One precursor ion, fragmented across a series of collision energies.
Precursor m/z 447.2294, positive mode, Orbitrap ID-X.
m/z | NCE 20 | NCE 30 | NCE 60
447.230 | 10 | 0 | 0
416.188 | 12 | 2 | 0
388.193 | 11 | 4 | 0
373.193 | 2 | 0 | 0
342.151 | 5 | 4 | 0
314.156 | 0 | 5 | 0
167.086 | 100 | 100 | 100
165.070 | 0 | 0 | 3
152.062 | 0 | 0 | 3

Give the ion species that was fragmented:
[M+H]+
Major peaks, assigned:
416.188 C26H26NO4+, 388.193 C25H26NO3+, 167.086 C13H11+
Chemical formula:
C27H30N2O4
Structure, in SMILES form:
CCOC(=O)C12CCCC=C1N(Cc1ccc(-c3ccccc3)cc1)C(=O)C2CC(=O)NC
What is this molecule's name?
Fumarate hydratase-IN-1
